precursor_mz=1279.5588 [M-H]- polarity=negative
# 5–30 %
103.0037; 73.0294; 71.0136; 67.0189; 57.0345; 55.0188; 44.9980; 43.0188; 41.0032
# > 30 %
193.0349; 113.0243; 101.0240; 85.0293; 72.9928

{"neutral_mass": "1280.5673", "formula": "C59H92O30", "smiles": "CC1OC(OC(=O)C23CCC4(C)C(=CCC5C6(C)CC(O)C(OC7OC(C(=O)O)C(O)C(O)C7O)C(C)(C(=O)O)C6CCC54C)C2CC(C)(C)CC3O)C(OC2OC(C)C(O)C(OC3OCC(O)(CO)C3OC3OC(CO)C(O)C(O)C3O)C2O)C(O)C1O", "instrument": "Orbitrap ID-X, MSn scans merged into one pseudo-MS2", "collision_energy": "stepped or merged NCE 20/30/40/45/60"}
